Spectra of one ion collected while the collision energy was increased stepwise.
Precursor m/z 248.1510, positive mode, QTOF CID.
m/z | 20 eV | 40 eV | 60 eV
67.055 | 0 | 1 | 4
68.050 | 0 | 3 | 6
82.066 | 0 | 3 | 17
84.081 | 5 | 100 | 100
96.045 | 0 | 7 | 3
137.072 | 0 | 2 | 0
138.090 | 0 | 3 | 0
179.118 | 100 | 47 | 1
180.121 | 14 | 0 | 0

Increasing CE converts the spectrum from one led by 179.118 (C10H15N2O+) to one led by 84.081 (C5H10N+).
Question: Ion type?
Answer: [M+H]+
Question: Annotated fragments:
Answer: 179.118 C10H15N2O+; 84.081 C5H10N+; 82.066 C5H8N+
Question: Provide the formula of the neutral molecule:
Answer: C12H17N5O
Question: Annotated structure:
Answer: N#CCCCC(=O)N1CCCC1Cn1ccnn1
